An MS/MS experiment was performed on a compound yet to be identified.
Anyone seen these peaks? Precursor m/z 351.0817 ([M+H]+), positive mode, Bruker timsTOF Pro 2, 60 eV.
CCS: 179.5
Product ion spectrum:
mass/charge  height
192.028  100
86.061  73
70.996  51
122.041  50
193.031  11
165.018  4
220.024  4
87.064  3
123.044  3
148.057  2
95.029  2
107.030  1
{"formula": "C16H15FN2O4S", "smiles": "O=C(O)C1COCCN1C(=O)Cc1csc(-c2cccc(F)c2)n1"}
